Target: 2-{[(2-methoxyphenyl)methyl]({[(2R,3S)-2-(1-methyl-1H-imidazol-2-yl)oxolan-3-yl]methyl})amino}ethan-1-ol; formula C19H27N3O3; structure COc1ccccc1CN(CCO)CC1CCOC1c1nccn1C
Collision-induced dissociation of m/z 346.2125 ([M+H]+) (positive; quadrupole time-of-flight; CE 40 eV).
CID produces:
91.0549 (79, C7H7+), 93.0706 (14, C7H9+), 121.0654 (100, C8H9O+), 153.1029 (5, C8H13N2O+), 165.1031 (25, C9H13N2O+), 203.1183 (2, C12H15N2O+), 273.1607 (12)
